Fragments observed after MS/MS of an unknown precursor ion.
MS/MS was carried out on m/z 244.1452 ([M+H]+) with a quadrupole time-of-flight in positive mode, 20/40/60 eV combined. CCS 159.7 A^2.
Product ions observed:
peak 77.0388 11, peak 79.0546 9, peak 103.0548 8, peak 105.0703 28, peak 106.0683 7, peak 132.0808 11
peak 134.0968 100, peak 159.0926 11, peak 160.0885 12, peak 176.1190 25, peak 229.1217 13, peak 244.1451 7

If [M+H]+ is correct, the neutral compound is 244.1452 - 1.0073 = 243.1379 Da.
Accurate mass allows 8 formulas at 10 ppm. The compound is C14H17N3O (+3.1 ppm, 8 rings plus double bonds).
Fragment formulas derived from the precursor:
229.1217 C13H15N3O+, loss of a methyl radical (CH3)
176.1190 C10H14N3+, loss of C4H4O
160.0885 C9H10N3+, loss of C5H8O
134.0968 C9H12N+, loss of C5H6N2O
132.0808 C9H10N+, loss of C5H8N2O
105.0703 C8H9+, loss of C6H9N3O
77.0388 C6H5+, loss of C8H13N3O; phenyl
Here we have N-[(5-cyclopropyl-1,2,4-oxadiazol-3-yl)methyl]-2,6-dimethylaniline, C14H17N3O, whose SMILES is Cc1cccc(C)c1NCc1noc(C2CC2)n1.
